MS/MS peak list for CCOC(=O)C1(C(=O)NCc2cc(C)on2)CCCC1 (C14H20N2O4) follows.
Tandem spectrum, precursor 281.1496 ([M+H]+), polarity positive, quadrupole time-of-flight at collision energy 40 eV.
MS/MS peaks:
Ion at 96.045, int. 1.000
Ion at 67.055, int. 0.793
Ion at 95.050, int. 0.690
Ion at 113.069, int. 0.628
Ion at 139.051, int. 0.247
Ion at 65.039, int. 0.072
Ion at 141.092, int. 0.055
Ion at 85.065, int. 0.041
Ion at 84.044, int. 0.031
